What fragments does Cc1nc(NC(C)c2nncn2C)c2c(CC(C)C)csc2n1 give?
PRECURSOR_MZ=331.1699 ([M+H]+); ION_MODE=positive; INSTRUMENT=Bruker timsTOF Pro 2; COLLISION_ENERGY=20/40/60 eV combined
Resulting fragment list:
major: 248.123, 331.171
moderate: 164.042, 190.045, 204.060, 205.068
minor: 84.056, 221.112
